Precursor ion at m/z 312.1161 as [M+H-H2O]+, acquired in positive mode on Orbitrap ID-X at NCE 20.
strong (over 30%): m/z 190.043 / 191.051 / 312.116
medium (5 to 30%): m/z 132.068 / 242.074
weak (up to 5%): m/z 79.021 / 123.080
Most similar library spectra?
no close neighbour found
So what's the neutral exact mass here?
329.1198
What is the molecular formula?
C17H19N3O2S
What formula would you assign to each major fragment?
191.051 C9H9N3S+; 190.043 C9H8N3S+; 132.068 C8H8N2+
Annotation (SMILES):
Cc1ccc(C)c(OCC(=O)NNC(=S)Nc2ccccc2)c1
Which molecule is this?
2-[(2,5-dimethylphenoxy)acetyl]-N-phenylhydrazinecarbothioamide
